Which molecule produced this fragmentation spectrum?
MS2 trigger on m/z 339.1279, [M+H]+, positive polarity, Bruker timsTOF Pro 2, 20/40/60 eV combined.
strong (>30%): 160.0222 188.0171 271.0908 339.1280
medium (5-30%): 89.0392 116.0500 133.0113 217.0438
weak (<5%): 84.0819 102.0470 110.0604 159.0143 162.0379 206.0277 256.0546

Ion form [M+H]+; neutral M computed as 339.1279 - 1.0073 = 338.1206.
formula_candidates=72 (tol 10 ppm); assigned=C18H18N4OS; error=+1.5 ppm; rdbe=12
Assigned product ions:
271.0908 C15H15N2OS+, loss of C3H4N2
217.0438 C11H9N2OS+, loss of C7H10N2
188.0171 C10H6NOS+, loss of C8H13N3
160.0222 C9H6NS+, loss of C9H13N3O
159.0143 C9H5NS+, loss of C9H14N3O
116.0500 C8H6N+, loss of C10H13N3OS
Candidate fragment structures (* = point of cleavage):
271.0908 *C1CCN(C(=O)c2nc(-c3ccccc3)cs2)CC1
188.0171 *C(=O)c1nc(-c2ccccc2)cs1
160.0222 *c1nc(-c2ccccc2)cs1
159.0143 *c1nc(-c2ccccc2)cs1
So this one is 1-(4-phenyl-1,3-thiazole-2-carbonyl)-4-(1H-pyrazol-1-yl)piperidine, C18H18N4OS, with SMILES O=C(c1nc(-c2ccccc2)cs1)N1CCC(n2cccn2)CC1.
